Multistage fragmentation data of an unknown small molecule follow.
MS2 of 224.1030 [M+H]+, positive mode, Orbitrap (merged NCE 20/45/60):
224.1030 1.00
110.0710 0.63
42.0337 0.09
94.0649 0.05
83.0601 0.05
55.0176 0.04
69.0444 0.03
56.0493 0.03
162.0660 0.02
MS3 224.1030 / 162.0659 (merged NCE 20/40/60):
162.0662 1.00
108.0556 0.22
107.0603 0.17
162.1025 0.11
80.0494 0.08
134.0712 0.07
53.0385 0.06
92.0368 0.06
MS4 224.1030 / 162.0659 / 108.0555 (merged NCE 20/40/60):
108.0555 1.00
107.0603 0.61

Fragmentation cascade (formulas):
C10H14N3O3+, minus C2H6O2 gives C8H8N3O+, minus C3H2O gives C5H6N3+
So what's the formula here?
C10H13N3O3
SMILES:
Cn1cc(N2CC(C(=O)O)CCC2=O)cn1
